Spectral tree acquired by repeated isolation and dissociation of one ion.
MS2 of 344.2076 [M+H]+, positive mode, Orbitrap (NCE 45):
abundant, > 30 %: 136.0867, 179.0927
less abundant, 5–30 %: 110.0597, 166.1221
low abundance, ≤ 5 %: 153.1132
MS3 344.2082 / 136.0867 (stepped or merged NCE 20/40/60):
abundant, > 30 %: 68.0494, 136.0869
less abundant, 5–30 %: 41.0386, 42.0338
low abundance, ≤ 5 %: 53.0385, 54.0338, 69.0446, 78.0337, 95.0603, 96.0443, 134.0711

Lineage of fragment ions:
C18H26N5O2+, minus C11H16N2O2 gives C7H10N3+
Formula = C18H25N5O2
Smiles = Cc1nc2n(n1)CC(NC(=O)Nc1cccc(OCC(C)C)c1)CC2
